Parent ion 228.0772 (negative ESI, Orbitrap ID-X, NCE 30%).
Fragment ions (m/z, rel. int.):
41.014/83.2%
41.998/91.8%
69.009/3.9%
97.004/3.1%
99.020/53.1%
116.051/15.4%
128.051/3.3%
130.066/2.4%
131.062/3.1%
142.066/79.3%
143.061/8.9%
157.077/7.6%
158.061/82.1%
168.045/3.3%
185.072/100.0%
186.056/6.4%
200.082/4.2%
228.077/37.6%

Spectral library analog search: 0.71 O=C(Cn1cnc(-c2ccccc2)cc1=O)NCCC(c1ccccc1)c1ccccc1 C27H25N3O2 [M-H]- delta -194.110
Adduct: [M-H]-
What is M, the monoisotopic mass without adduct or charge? 229.0851
What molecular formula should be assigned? C12H11N3O2
Assign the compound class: Organoheterocyclic compounds > Indoles and derivatives > Indoles
Substructures: benzene ring, indole
Putative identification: (5R)-2-imino-5-(1H-indol-3-ylmethyl)-5H-1,3-oxazol-4-ol
Structure, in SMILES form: NC1=NC(=O)C(Cc2c[nH]c3ccccc23)O1
